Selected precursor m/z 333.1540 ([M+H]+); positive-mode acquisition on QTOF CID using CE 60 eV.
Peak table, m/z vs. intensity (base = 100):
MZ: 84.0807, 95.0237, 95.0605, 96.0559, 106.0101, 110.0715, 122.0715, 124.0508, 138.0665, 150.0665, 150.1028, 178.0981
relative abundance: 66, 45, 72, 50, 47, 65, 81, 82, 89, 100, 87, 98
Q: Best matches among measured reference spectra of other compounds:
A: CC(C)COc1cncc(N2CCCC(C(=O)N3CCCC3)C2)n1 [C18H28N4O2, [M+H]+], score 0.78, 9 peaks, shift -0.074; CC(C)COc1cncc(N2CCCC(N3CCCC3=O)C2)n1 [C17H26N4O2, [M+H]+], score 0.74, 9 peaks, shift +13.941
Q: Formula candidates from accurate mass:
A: C14H19F3N4O2 (+2.1 ppm), C19H22ClFN2 (+3.5 ppm), C16H20N4O4 (-5.2 ppm), C11H20N6O6 (+6.9 ppm), C9H22F2N6O3S (+7.5 ppm); 50 CHNOPSFCl formulas within 10 ppm
Q: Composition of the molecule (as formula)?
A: C14H19F3N4O2
Q: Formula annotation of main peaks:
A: 150.1028 C8H12N3+; 150.0665 C7H8N3O+; 138.0665 C6H8N3O+; 124.0508 C5H6N3O+; 122.0715 C6H8N3+
Q: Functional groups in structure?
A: amide, piperidine, trifluoromethyl
Q: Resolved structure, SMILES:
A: C(=O)(NCC(F)(F)F)C1CCCN(c2cncc(OCC)n2)C1
Q: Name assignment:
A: 1-(6-ethoxypyrazin-2-yl)-N-(2,2,2-trifluoroethyl)piperidine-3-carboxamide
